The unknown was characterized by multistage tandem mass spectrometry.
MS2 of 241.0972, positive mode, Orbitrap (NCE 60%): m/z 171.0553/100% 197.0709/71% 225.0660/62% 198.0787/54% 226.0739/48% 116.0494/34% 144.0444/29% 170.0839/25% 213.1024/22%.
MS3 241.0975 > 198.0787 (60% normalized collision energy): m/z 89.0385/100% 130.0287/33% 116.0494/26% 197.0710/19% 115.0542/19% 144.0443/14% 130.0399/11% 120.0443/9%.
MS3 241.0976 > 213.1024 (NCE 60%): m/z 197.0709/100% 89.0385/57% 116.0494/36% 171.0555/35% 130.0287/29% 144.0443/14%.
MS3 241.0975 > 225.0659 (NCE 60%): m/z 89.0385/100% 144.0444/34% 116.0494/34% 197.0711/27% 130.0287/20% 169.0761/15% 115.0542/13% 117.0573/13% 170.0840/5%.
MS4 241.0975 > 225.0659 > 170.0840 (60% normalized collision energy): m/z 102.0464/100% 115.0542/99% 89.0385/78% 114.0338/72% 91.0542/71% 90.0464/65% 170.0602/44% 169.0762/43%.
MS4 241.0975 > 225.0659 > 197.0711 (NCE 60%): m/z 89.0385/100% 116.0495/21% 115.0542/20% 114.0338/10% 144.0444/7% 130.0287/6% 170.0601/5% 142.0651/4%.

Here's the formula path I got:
C14H13N2O2+ -(C2H3O)-> C12H10N2O+
C14H13N2O2+ -(CO)-> C13H13N2O+
C14H13N2O2+ -(CH4)-> C13H9N2O2+ -(CO)-> C12H9N2O+
{"adduct": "[M+H]+", "formula": "C14H12N2O2", "smiles": "CC(C)c1nc2c([nH]1)C(=O)C(=O)c1ccccc1-2"}
